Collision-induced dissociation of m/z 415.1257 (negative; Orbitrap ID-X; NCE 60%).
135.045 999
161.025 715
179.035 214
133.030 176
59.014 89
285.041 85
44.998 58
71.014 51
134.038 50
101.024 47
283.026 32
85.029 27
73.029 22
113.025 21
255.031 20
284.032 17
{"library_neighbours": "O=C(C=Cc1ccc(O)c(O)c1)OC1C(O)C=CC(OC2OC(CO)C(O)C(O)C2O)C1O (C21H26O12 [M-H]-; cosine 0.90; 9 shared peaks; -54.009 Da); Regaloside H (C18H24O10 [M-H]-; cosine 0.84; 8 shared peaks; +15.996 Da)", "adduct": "[M-H]-", "formula": "C18H24O11", "class": "Lipids and lipid-like molecules / Glycerolipids", "groups": "ester; phenol; alcohol; glycoside; benzene ring", "smiles": "O=C(C=Cc1ccc(O)c(O)c1)OCC(O)COC1OC(CO)C(O)C(O)C1O", "name": "Regaloside C", "main_genus": "Lilium"}
